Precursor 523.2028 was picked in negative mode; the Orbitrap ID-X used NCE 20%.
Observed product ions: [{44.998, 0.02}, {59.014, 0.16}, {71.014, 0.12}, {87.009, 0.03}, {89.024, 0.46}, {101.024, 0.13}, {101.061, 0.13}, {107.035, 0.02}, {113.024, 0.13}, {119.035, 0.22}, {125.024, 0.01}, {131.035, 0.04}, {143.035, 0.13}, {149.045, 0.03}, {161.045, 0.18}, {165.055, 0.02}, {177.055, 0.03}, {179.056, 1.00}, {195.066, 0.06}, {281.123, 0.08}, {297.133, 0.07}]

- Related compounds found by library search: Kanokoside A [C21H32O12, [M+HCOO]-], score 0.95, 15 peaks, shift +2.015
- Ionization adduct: [M+HCOO]-
- Possible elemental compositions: C21H33F3N4OS2 (-0.4 ppm), C21H34O12 (-0.9 ppm), C23H29ClF2N6O (-2.8 ppm), C28H28F2N2O3 (-4.6 ppm); 125 CHNOPSFCl formulas within 5 ppm
- What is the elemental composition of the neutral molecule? C21H34O12
- Name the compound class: Prenol lipids / Terpene glycosides
- Biosynthetic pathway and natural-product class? Terpenoids > Monoterpenoids > Iridoids monoterpenoids
- Which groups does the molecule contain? ester, alcohol, glycoside
- Connectivity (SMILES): CC(C)CC(=O)OC1OC=C(COC2OC(CO)C(O)C(O)C2O)C2CC(O)C(O)(CO)C12
- Name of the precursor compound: Kanokoside B
- From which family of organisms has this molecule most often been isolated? Adoxaceae
